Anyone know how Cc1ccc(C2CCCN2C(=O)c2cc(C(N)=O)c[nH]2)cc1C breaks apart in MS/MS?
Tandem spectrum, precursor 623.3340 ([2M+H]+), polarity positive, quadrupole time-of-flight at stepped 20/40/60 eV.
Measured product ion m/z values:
mass_to_charge <- c(70.066, 137.035, 159.117, 176.145, 206.093, 312.171)
height <- c(4, 4, 21, 21, 6, 100)
label <- c("C4H8N+", "C6H5N2O2+", "C12H15+", "C12H18N+", "C10H12N3O2+", "C18H22N3O2+")
CCS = 245.1
